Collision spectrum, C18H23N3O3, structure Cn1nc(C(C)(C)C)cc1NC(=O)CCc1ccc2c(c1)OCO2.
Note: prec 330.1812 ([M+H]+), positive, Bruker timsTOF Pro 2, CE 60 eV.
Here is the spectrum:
s over 30%: 98.072 [C4H8N3+] / 135.045 [C8H7O2+]. m 5 to 30%: 77.039 [C6H5+] / 81.045 [C4H5N2+] / 124.087 [C6H10N3+] / 138.103 [C7H12N3+] / 139.111 / 154.135 [C8H16N3+].
CCS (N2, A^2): 179.2
